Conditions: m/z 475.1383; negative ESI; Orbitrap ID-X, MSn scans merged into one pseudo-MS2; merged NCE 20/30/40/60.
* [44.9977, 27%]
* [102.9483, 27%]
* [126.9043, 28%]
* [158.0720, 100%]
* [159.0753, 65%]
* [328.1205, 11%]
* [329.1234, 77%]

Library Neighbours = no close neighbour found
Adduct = [M+HCOO]-
Candidate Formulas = C17H21F3N6O2S (+0.5 ppm), C14H25ClF6N4S (+1.9 ppm), C10H25ClF2N6O8 (+2.4 ppm), C14H28ClFN6O2S2 (+3.1 ppm), C10H26Cl2F2N8O4 (-4.9 ppm); 108 CHNOPSFCl formulas within 5 ppm
Formula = C17H21F3N6O2S
Smiles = CCn1cc(S(=O)(=O)N2CC3CN(c4nccc(C(F)(F)F)n4)CC3C2)nc1C
